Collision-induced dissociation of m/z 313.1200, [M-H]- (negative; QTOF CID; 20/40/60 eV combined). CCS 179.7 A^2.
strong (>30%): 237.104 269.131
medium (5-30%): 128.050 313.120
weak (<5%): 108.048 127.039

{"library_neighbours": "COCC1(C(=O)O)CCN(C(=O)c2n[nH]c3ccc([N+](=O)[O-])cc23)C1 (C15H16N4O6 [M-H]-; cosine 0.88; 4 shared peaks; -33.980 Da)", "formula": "C17H18N2O4", "precursor_ion": "C17H17N2O4-", "fragments": "269.131 C16H17N2O2-, 237.104 C15H13N2O-, 128.050 C9H6N-", "neutral_losses": "CO2 (carbon dioxide) to 269.131", "groups": "carboxylic acid; amide; methoxy; benzene ring; pyridine; pyrrolidine", "smiles": "COCC1(C(=O)O)CCN(C(=O)c2ccc3cccnc3c2)C1"}
